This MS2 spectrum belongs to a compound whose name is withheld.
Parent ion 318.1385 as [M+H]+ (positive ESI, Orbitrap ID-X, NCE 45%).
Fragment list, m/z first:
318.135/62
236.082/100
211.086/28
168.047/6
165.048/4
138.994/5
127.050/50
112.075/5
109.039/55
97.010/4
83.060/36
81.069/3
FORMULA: C15H19N5OS
SMILES: c1nnc(N2CCC(COc3ccc(C4CC4)nn3)CC2)s1
